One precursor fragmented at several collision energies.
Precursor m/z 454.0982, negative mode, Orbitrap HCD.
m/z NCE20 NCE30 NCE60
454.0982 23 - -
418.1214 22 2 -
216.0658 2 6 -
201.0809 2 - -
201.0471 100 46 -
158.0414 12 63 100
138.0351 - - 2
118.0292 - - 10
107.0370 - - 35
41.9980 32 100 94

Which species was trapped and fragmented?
[M+Cl]-
MS2 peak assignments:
418.1214 C20H18F2N3O5-; 118.0292 C7H4NO-; 41.9980 CNO-
Which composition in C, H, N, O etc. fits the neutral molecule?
C20H19F2N3O5
SMILES:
O=C(Nc1ccc(OC(F)F)cc1)NC1CC(=O)N(c2ccc3c(c2)OCCO3)C1
